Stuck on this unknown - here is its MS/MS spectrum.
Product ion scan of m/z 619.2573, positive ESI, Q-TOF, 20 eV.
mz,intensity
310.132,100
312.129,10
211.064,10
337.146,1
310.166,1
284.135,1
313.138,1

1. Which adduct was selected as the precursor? [2M+H]+
2. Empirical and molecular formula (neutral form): C15H20ClN3O2
3. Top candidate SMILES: c1ccc(Cl)c(N2CCC(NC(=O)C(N)C(C)C)C2=O)c1
4. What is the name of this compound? (2S)-2-amino-N-[1-(2-chlorophenyl)-2-oxopyrrolidin-3-yl]-3-methylbutanamide
